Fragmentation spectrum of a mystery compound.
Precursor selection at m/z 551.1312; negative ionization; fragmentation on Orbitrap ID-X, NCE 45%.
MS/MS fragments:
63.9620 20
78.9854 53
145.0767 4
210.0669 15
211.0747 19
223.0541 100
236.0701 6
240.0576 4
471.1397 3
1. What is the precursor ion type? [M-H]-
2. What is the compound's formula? C26H22F2N6O4S
3. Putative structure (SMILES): n1(-c2cnc(Oc3c(F)cccc3F)cc2C)ncc(C(=O)c2cc3cc(C)c(NS(C)(=O)=O)cc3[nH]2)c1N
